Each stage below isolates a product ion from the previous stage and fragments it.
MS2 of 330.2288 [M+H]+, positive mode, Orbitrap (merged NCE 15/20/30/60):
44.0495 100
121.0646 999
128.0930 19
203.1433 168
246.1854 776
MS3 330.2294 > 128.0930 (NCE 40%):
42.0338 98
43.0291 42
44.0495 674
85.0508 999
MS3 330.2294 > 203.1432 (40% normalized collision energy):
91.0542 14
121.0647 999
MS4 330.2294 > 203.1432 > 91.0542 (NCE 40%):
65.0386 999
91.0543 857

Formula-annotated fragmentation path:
C18H28N5O+ -(C14H18O)-> C4H10N5+
C18H28N5O+ -(C4H9N5)-> C14H19O+ -(C7H12O)-> C7H7+
Give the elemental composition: C18H27N5O. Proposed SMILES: COc1ccc(C2(CNC(C)c3nnnn3C)CCCCC2)cc1.
